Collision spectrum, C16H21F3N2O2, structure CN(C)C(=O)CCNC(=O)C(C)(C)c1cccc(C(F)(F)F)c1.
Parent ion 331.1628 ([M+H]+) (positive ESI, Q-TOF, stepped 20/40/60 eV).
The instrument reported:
'100.0761' '9'
'109.0457' '5'
'159.0427' '79'
'187.0741' '100'
'244.0957' '10'
'286.1058' '63'
'331.1644' '18'
